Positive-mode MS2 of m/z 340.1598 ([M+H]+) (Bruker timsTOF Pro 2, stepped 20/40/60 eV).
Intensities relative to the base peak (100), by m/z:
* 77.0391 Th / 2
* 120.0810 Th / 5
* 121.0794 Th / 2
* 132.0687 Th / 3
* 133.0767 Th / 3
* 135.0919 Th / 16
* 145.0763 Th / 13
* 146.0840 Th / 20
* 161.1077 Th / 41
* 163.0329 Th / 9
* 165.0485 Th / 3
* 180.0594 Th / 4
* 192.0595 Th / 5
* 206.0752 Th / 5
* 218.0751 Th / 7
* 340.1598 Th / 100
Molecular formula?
C18H21N5S
Structure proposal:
Cc1nccc(C2CCCN(c3nc(C)nc4scc(C)c34)C2)n1
